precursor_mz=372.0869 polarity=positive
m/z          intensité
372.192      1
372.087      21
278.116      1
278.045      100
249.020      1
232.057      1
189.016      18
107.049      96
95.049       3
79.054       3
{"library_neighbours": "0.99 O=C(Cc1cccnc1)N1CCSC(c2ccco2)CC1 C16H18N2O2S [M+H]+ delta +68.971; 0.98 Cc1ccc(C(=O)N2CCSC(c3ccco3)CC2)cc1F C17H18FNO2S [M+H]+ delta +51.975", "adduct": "[M+H]+", "formula": "C17H16F3NO3S", "groups": "amide; thioether; benzene ring; furan; trifluoromethyl", "smiles": "N1(C(=O)c2cccc(OC(F)(F)F)c2)CCSC(c2ccco2)CC1", "instrument": "Orbitrap ID-X", "collision_energy": "NCE 15"}
